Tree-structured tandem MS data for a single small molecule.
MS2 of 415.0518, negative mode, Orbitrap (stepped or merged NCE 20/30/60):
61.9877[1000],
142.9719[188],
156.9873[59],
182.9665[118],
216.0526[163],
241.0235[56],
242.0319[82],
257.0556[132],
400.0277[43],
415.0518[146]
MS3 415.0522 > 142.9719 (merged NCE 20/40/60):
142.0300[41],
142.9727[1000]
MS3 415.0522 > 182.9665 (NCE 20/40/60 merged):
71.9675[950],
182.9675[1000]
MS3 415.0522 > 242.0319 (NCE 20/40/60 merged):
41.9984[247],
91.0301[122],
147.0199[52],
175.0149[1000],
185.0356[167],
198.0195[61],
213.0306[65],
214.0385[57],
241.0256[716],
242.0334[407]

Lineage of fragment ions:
C20H16ClN2O4S- -(C14H12N2O4)-> C6H4ClS-
C20H16ClN2O4S- -(C12H12N2O3)-> C8H4ClOS-
C20H16ClN2O4S- -(C8H10ClS)-> C12H6N2O4-
adduct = [M-H]-
formula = C20H17ClN2O4S
smiles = COc1ccc(NC(=O)c2ccco2)cc1NC(=O)CSc1ccc(Cl)cc1
